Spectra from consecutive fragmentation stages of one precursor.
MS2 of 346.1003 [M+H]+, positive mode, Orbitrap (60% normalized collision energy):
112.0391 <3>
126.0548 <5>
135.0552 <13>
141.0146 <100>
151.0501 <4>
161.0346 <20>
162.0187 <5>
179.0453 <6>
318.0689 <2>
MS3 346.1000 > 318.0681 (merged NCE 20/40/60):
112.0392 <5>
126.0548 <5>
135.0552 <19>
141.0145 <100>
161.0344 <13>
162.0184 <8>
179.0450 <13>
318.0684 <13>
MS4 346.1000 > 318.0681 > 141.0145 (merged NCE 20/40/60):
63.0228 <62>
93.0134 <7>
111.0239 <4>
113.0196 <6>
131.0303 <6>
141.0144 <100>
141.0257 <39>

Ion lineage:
C17H14F2N3O3+ -(C2H4)-> C15H10F2N3O3+ -(C8H7N3O2)-> C7H3F2O+
Q: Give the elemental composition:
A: C17H13F2N3O3
Q: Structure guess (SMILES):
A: CCOC(=O)c1cnn2ccc(NC(=O)c3c(F)cccc3F)cc12
